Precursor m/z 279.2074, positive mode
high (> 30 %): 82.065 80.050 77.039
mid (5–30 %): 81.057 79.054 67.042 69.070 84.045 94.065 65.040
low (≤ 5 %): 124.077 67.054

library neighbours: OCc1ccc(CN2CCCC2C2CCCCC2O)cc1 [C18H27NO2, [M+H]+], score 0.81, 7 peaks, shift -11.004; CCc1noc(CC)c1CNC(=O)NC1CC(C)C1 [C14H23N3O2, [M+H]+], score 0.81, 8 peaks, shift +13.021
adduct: [M+H]+
formula: C16H26N2O2
smiles: CCC1CCC(C(=O)NC(C)c2c(C)noc2C)CC1
name: (1s,4r)-N-[1-(3,5-dimethyl-1,2-oxazol-4-yl)ethyl]-4-ethylcyclohexane-1-carboxamide
instrument: Bruker timsTOF Pro 2
collision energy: 60 eV
ccs: 174.6
